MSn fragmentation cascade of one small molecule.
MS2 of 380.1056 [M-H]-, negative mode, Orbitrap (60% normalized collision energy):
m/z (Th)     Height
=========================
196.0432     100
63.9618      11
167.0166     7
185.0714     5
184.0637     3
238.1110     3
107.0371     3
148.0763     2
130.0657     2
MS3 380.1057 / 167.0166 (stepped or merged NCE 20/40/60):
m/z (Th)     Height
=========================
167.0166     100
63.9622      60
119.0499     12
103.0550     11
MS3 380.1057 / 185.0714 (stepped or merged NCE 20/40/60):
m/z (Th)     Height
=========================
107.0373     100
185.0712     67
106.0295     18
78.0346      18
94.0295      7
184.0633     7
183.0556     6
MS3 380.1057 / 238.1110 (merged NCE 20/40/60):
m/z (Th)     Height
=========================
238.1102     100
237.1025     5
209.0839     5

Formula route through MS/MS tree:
C20H18N3O3S-, minus C12H11N3O gives C8H7O2S-
C20H18N3O3S-, minus C9H9NO2S gives C11H9N2O-
Which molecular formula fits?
C20H19N3O3S
Resolved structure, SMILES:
O=S(=O)(Nc1ccc(Oc2cccnc2)cc1)c1ccc2c(c1)CNCC2
